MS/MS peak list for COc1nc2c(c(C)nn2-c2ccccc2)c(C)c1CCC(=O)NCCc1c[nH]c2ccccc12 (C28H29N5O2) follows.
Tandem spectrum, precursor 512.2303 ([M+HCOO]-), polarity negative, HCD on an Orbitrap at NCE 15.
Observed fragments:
DOMINANT: m/z 434.198 [C27H24N5O-] 466.225 [C28H28N5O2-]
INTERMEDIATE: m/z 44.998 291.125 [C17H15N4O-]
